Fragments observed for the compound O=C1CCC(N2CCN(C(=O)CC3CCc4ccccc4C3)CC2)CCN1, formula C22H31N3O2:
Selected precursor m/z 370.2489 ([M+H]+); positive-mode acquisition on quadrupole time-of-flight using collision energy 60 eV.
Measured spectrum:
69.0716 35 C5H9+
83.0509 43 C5H7O+
87.0930 188 C4H11N2+
91.0558 43 C7H7+
94.0657 30 C6H8N+
95.0504 25 C6H7O+
112.0764 415 C6H10NO+
117.0713 28 C9H9+
126.0918 40 C7H12NO+
127.0550 100 C10H7+
128.0629 166 C10H8+
129.0707 999 C10H9+
131.0868 29 C10H11+
169.1339 56 C9H17N2O+
CCS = 189.7
